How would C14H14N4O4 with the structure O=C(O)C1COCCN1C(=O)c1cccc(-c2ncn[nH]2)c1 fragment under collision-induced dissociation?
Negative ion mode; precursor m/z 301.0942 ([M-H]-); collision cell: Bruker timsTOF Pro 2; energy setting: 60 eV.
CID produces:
# +++ above 30% of base peak
115.0303; 143.0487
# ++ 5-30%
114.0339; 156.0562; 157.0643
# + below 5%
116.0497; 142.0403; 169.0515; 172.0514; 197.0467; 211.0626
Ion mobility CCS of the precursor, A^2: 163.9
